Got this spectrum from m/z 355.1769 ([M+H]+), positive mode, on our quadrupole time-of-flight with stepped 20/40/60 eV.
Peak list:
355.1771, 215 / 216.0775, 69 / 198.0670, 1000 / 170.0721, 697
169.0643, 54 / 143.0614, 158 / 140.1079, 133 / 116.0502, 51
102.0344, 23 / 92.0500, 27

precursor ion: C19H23N4O3+
fragments: 198.0670 C11H8N3O+; 170.0721 C10H8N3+; 169.0643 C12H9O+; 143.0614 C9H7N2+; 140.1079 C8H14NO+; 116.0502 C8H6N+
formula: C19H22N4O3
rdbe: 11
groups: carboxylic acid; amide; aniline nitrogen; benzene ring; piperidine
smiles: O=C(O)CCC1CCCCN1C(=O)c1cccc(Nc2cnccn2)c1
name: 3-(1-{3-[(pyrazin-2-yl)amino]benzoyl}piperidin-2-yl)propanoic acid
